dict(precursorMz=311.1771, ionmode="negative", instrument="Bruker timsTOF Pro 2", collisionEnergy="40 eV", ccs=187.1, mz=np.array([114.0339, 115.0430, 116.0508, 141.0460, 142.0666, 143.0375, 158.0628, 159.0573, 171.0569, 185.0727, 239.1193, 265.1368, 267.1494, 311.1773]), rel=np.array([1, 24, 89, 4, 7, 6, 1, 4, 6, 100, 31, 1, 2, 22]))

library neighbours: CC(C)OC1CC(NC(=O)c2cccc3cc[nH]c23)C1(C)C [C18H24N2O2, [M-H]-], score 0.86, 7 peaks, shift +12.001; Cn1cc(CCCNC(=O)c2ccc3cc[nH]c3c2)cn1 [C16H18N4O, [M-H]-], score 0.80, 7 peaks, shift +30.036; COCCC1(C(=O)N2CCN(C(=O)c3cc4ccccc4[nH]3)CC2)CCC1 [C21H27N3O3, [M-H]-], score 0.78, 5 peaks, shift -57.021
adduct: [M-H]-
formula: C19H24N2O2
precursor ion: C19H23N2O2-
fragments: 239.1193 C15H15N2O-, 185.0727 C11H9N2O-, 171.0569 C10H7N2O-, 116.0508 C8H6N-, 115.0430 C8H5N-
smiles: C12(CCCC1)C(NC(=O)c1ccc3cc[nH]c3c1)CC2OCC
